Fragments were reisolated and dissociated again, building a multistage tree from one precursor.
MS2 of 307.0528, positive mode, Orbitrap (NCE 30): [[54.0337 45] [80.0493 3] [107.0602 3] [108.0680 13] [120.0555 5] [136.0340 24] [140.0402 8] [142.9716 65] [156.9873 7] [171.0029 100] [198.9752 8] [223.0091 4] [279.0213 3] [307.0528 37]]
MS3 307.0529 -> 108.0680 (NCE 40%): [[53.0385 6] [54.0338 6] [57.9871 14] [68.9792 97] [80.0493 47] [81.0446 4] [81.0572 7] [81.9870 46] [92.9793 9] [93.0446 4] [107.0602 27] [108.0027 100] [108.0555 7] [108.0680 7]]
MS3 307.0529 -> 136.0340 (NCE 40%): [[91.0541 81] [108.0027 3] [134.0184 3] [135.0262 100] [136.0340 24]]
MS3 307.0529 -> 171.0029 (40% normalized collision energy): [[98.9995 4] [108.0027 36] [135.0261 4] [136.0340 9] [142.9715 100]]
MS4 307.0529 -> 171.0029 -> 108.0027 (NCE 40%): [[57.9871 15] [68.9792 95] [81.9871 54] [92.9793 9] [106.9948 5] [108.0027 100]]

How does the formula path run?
C12H12ClN6S+ -(C4H4ClN6)-> C8H8S+
C12H12ClN6S+ -(C4H4N6)-> C8H8ClS+ -(C2H4Cl)-> C6H4S+
Adduct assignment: [M+H]+
Assigned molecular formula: C12H11ClN6S
Structure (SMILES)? Clc1ccc(SCCNc2ccc3nnnn3n2)cc1
